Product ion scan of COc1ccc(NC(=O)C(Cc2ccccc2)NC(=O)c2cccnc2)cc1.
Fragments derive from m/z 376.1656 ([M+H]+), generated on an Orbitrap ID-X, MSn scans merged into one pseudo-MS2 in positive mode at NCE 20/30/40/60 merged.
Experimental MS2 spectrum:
225.102:100[C14H13N2O+] 106.029:51[C6H4NO+] 78.034:37[C5H4N+] 79.042:25[C5H5N+] 134.048:19[C7H6N2O+] 253.097:16[C15H13N2O2+] 51.023:16 80.049:9[C5H6N+] 376.166:8[C22H22N3O3+] 196.076:6 198.091:4 96.044:4 108.044:4[C6H6NO+] 180.081:3 124.076:3[C7H10NO+] 208.076:2[C14H10NO+]
